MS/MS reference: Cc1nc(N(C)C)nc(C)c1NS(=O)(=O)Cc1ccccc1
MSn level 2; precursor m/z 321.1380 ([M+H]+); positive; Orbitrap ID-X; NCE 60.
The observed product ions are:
High (>30%) | 151.0974,166.1210
Mid (5-30%) | 95.0600,96.0678,120.0678,123.0787,135.0788,137.0944
Low (<5%) | 94.0522,124.0865,134.0710,139.1100
